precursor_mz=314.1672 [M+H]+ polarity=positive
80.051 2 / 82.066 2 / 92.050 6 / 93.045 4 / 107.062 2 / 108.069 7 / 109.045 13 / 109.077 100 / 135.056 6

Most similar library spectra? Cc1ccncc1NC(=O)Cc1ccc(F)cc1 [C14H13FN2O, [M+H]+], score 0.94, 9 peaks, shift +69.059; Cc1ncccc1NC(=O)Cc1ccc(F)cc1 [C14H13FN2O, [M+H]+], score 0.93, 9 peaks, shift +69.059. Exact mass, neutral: 313.1590. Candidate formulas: C16H25FNO2P (-2.5 ppm), C18H20FN3O (+2.8 ppm), C11H28N3O3PS (+3.3 ppm), C13H20F5N3 (+7.0 ppm), C14H29Cl2NO2 (+7.6 ppm); 27 CHNOPSFCl formulas within 10 ppm. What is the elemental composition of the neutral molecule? C18H20FN3O. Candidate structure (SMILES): Cc1cnccc1NC(=O)NC1(c2ccc(F)cc2)CCCC1. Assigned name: 3-[1-(4-fluorophenyl)cyclopentyl]-1-(3-methylpyridin-4-yl)urea. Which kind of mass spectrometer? Bruker timsTOF Pro 2. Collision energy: 60 eV. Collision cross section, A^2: 174.4.
